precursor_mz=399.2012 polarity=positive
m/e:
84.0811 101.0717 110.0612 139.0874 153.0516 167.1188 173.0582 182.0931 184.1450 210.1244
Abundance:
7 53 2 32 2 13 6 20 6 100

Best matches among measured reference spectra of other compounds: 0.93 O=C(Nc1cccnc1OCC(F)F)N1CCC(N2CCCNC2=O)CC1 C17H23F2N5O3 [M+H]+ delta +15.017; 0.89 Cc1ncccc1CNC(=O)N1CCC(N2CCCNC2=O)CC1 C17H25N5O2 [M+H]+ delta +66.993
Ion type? [M+H]+
neutral_monoisotopic_mass: 398.1930
Which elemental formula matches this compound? C19H25F3N4O2
Key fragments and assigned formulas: 210.1244 C10H16N3O2+; 182.0931 C8H12N3O2+; 101.0717 C4H9N2O+
Which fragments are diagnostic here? 84.0811 = tetrahydropyridinium (piperidine type)
What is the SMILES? O=C(NCc1ccccc1CC(F)(F)F)N1CCC(N2CCCNC2=O)CC1
Which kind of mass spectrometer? Bruker timsTOF Pro 2
Energy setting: 40 eV
CCS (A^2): 187.5
